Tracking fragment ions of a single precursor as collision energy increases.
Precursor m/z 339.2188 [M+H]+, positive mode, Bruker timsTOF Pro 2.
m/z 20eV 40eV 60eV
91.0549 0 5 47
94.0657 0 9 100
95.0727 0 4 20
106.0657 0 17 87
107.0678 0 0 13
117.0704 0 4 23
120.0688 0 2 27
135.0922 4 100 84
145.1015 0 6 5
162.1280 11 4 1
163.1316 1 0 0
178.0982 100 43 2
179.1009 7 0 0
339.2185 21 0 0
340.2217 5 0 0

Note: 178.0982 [C9H12N3O+] is the top peak at low CE, replaced by 94.0657 [C6H8N+] once the energy is high.
formula	C20H26N4O
smiles	CN(C)c1cccc(CNC(=O)N2CCC(Cc3ccccc3)C2)n1
name	3-benzyl-N-{[6-(dimethylamino)pyridin-2-yl]methyl}pyrrolidine-1-carboxamide
